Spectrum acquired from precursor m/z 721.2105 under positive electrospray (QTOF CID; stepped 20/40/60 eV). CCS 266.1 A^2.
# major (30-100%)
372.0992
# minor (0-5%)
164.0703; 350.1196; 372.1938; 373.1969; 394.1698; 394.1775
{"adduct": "[2M+Na]+", "neutral_mass": "349.1096", "formula": "C16H19N3O4S", "precursor_ion": "C32H38N6NaO8S2+", "groups": "carboxylic acid; sulfonamide; benzene ring; piperidine; pyrazole", "smiles": "O=C(O)CC1CCCCN1S(=O)(=O)c1cnn(-c2ccccc2)c1"}
